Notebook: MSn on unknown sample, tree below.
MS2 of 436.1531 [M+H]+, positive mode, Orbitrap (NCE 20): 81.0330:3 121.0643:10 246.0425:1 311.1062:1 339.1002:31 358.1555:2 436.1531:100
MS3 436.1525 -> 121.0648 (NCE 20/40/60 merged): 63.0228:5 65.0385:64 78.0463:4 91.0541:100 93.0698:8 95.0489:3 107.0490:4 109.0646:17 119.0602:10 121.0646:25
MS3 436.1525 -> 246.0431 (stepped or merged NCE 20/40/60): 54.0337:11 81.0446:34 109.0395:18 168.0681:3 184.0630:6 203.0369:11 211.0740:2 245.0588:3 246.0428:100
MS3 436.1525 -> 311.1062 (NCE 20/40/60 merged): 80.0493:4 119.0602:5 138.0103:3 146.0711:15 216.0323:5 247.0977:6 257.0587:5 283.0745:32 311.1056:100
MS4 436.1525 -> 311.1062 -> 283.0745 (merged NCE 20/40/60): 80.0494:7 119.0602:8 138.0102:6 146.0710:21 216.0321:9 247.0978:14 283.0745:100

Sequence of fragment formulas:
C23H23ClN5O2+ -(C6H7NO2)-> C17H16ClN4+ -(C2H4)-> C15H12ClN4+
{"formula": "C23H22ClN5O2", "smiles": "O=C(NCc1ccco1)C1CCCN(c2nccn3nc(-c4ccccc4Cl)cc23)C1", "name": "1-[2-(2-CHLOROPHENYL)PYRAZOLO[1,5-A]PYRAZIN-4-YL]-N-[(FURAN-2-YL)METHYL]PIPERIDINE-3-CARBOXAMIDE"}
